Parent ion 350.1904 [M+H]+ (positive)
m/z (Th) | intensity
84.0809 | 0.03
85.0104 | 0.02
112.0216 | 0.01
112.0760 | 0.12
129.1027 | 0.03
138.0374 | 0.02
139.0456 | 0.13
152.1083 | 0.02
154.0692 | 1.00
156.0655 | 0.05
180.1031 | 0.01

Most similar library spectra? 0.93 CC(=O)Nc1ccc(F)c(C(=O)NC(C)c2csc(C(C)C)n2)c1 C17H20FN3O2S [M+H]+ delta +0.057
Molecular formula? C18H27N3O2S
Report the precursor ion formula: C18H28N3O2S+
Q: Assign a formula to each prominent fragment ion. 154.0692 C8H12NS+, 139.0456 C7H9NS+, 112.0760 C6H10NO+
Identify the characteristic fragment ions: 84.0809 = tetrahydropyridinium (piperidine type)
Structure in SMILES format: CC(C)c1nc(C(C)NC(=O)C2CCN(C(=O)C3CC3)CC2)cs1
Annotated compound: 1-cyclopropanecarbonyl-N-{1-[2-(propan-2-yl)-1,3-thiazol-4-yl]ethyl}piperidine-4-carboxamide
Which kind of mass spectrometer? Bruker timsTOF Pro 2
CE: 40 eV
Collision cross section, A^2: 178.6
